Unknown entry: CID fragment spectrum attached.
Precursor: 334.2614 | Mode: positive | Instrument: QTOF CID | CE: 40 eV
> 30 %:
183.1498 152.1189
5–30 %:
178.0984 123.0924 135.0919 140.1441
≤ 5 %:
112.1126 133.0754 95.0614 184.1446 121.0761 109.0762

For [M+H]+ the neutral molecule weighs 334.2614 - 1.0073 = 333.2541.
Formula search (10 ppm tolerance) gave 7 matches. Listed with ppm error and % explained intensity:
C15H32FN5O2 +0.4 ppm, 61%
C16H36N3O2P -1.2 ppm, 61%
C18H31N5O +3.8 ppm, 96%
C15H35N5OS -6.3 ppm, 60%
Selected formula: C18H31N5O (error +3.8 ppm, RDBE 6).
Interpretation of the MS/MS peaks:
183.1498 C10H19N2O+, loss of C8H13N3
178.0984 C9H12N3O+, loss of C9H20N2
152.1189 C8H14N3+, loss of C10H18N2O
140.1441 C9H18N+, loss of C9H14N4O
135.0919 C8H11N2+, loss of C10H21N3O
123.0924 C7H11N2+, loss of C11H21N3O
Each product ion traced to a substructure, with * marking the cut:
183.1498 *C(=O)NCCC1CCN(CC)CC1
178.0984 *C(=O)N1CCC(c2nccn2C)C1
152.1189 *N1CCC(c2nccn2C)C1
140.1441 *CCC1CCN(CC)CC1
The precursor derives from N-[2-(1-ethylpiperidin-4-yl)ethyl]-3-(1-methyl-1H-imidazol-2-yl)pyrrolidine-1-carboxamide (C18H31N5O), SMILES CCN1CCC(CCNC(=O)N2CCC(c3nccn3C)C2)CC1.
